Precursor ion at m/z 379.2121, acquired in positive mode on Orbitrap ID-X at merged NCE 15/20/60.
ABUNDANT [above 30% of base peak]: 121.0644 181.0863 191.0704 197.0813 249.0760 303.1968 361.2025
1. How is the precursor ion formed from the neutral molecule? [M+H]+
2. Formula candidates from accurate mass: C14H30N6O4S (-0.3 ppm), C21H30O6 (+1.5 ppm), C15H23FN10O (+2.1 ppm); 26 CHNOPSFCl formulas within 5 ppm
3. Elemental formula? C21H30O6
4. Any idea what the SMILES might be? CCCCCCCCCC(=CC1=C(C)C(=O)C(OC)=C(OC)C1=O)C(=O)O
